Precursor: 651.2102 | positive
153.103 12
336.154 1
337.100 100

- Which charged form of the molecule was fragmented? [2M+Na]+
- Molecular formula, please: C14H19FN2O3S
- Structure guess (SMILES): O=C(CN1CCCS(=O)(=O)CC1)NCc1ccccc1F
- Instrument: Bruker timsTOF Pro 2
- Which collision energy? 20/40/60 eV combined
- CCS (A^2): 239.2
